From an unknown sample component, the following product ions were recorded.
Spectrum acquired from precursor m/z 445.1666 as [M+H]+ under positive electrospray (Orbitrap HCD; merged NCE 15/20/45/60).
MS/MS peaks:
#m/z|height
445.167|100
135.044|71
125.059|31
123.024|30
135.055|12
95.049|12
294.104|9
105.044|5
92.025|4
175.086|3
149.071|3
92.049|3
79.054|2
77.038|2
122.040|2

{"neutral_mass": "444.1598", "precursor_ion": "C25H22FN4O3+", "fragments": "294.104 C17H13FN3O+; 135.044 C8H7O2+; 95.049 C6H7O+", "diagnostic_ions": "135.044 = methylenedioxybenzyl or methoxybenzoyl, 77.038 = phenyl", "formula": "C25H21FN4O3", "rdbe": "17", "groups": "amide; methoxy; benzene ring; pyrazole; aryl fluoride", "smiles": "COc1cccc(C(=O)NN=C(c2ccccc2F)c2c(C)[nH]n(-c3ccccc3)c2=O)c1"}
